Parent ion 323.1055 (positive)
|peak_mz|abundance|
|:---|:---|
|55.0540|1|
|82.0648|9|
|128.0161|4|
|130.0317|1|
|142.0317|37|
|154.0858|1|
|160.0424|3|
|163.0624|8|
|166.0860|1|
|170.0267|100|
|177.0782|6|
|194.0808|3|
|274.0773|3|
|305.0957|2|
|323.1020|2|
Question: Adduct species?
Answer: [M+H]+
Question: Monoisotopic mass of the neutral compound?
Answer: 322.0987
Question: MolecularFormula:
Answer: C15H18N2O4S
Question: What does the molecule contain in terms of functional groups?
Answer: amide; methoxy; thioether; benzene ring
Question: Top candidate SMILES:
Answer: COc1ccc(NC(=O)CSc2nc(C)c(C)o2)cc1OC
Question: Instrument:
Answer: Orbitrap ID-X
Question: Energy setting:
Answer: NCE 30%
